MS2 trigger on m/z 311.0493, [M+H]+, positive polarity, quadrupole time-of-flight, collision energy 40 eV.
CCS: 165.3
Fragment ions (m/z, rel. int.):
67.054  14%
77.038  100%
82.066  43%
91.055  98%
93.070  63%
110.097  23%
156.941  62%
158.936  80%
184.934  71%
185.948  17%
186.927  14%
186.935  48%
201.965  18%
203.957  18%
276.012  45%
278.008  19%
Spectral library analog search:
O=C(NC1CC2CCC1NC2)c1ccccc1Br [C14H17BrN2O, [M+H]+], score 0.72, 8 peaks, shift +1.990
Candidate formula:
C12H15BrN4O
Report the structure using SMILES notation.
NC1CC(NC(=O)c2ncc(Br)cn2)C12CCC2
